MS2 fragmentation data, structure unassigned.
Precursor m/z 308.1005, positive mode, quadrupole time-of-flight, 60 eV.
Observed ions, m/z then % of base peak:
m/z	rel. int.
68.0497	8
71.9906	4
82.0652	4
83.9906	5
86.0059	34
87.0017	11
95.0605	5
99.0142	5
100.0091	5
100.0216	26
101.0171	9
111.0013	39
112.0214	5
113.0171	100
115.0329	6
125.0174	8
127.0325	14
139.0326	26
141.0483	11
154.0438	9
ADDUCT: [M+H]+
NEUTRAL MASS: 307.0925
FORMULA: C13H17N5S2
SMILES: c1csc(N2CCCN(c3nc(C4CC4)ns3)CC2)n1
